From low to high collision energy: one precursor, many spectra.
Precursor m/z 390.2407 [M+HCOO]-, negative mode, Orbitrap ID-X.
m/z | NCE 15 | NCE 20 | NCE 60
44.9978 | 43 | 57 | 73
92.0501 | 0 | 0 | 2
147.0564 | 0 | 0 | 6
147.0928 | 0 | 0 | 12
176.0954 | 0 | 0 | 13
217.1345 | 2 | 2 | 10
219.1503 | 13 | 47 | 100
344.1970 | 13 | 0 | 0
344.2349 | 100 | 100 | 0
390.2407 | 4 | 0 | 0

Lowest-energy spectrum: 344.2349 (C20H30N3O2-) on top. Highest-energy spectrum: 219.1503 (C13H19N2O-) on top.
1. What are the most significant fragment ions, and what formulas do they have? 344.2349 C20H30N3O2-; 219.1503 C13H19N2O-; 217.1345 C13H17N2O-; 176.0954 C10H12N2O-; 147.0928 C9H11N2-
2. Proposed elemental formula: C20H31N3O2
3. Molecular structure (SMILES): CCCN(CCC)C(=O)c1ccc(NC(=O)NC2CCCCC2)cc1
